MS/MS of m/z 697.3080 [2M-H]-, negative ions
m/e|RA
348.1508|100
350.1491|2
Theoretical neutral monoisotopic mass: 349.1572. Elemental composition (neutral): C16H23N5O2S. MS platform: Bruker timsTOF Pro 2. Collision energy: 20 eV. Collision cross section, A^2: 248.9.
